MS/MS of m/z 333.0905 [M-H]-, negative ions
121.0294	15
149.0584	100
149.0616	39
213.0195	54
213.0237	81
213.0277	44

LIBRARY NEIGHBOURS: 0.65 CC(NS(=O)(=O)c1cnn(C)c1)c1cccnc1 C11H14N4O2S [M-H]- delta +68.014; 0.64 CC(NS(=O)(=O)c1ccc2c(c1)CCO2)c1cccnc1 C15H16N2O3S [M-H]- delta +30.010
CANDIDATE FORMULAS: C16H18N2O4S (-2.8 ppm), C8H18Cl2F2N8 (-6.5 ppm), C11H13F3N6O3 (-7.0 ppm), C14H23O5PS (-7.8 ppm); 87 CHNOPSFCl formulas within 10 ppm
FORMULA: C16H18N2O4S
PRECURSOR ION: C16H17N2O4S-
NAME: ethyl 3-{[1-(pyridin-2-yl)ethyl]sulfamoyl}benzoate
SMILES: CCOC(=O)c1cccc(S(=O)(=O)NC(C)c2ccccn2)c1
INSTRUMENT: Bruker timsTOF Pro 2
COLLISION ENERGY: 40 eV
CCS: 179.1
